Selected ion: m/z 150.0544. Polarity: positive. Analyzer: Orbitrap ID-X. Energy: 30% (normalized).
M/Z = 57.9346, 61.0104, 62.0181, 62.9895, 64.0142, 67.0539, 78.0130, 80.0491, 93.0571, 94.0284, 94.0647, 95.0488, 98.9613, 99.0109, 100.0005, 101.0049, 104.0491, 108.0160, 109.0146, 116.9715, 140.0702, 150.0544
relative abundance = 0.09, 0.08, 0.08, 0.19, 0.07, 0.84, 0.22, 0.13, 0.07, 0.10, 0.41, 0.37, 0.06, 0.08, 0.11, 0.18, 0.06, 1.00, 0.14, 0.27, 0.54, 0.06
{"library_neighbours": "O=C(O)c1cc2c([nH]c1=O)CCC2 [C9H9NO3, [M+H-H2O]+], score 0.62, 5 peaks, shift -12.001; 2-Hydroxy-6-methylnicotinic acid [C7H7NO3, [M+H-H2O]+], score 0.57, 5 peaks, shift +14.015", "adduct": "[M+H-H2O]+", "candidate_formulas": "C6H11F2NS (-2.0 ppm), C8H9NO3 (-3.3 ppm)", "formula": "C8H9NO3", "neutral_losses": "CH2O2 (formic acid (or H2O + CO)) to 104.0491", "smiles": "CCc1c[nH]c(=O)c(C(=O)O)c1"}
